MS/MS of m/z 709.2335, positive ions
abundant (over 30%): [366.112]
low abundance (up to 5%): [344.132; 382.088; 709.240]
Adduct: [2M+Na]+
Formula: C19H18FNO4
Instrument: Bruker timsTOF Pro 2
Collision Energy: 20 eV
Ccs: 257.5
